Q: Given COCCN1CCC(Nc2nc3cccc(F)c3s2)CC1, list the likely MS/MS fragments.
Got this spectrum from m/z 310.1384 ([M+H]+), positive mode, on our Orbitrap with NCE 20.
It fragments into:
(310.139, 100%) (142.122, 75%) (235.070, 9%) (140.106, 4%)
